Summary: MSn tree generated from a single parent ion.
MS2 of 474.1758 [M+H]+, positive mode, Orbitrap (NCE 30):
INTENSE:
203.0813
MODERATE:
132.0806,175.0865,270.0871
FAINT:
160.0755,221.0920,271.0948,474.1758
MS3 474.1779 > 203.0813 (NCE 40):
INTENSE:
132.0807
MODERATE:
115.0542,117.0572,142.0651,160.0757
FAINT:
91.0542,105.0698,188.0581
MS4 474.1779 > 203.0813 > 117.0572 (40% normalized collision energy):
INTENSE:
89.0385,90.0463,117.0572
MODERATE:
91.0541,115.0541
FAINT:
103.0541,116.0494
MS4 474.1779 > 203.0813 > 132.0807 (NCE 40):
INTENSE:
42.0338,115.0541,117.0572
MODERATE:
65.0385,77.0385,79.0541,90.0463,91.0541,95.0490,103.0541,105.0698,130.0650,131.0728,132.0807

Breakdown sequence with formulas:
C25H24N5O5+ -(C14H13N3O3)-> C11H11N2O2+ -(C3H4NO2)-> C8H7N+
C25H24N5O5+ -(C14H13N3O3)-> C11H11N2O2+ -(C2HNO2)-> C9H10N+
formula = C25H23N5O5
smiles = Cc1cc(-c2cc(C(=O)NCc3cccc(C4(C)NC(=O)NC4=O)c3)c3c(C)noc3n2)c(C)o1
